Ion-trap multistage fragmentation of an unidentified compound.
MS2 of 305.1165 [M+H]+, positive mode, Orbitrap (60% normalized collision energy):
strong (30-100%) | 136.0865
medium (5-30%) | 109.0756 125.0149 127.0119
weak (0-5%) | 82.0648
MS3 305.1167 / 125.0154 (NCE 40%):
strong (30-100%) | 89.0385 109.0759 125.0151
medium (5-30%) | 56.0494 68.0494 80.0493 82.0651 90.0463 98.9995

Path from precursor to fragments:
C15H18ClN4O+, minus C8H12N4O gives C7H6Cl+
1. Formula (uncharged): C15H17ClN4O
2. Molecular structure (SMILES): Cn1ncc2c1CCNC2C(=O)NCc1ccc(Cl)cc1
3. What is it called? N-[(4-chlorophenyl)methyl]-1-methyl-1H,4H,5H,6H,7H-pyrazolo[4,3-c]pyridine-4-carboxamide
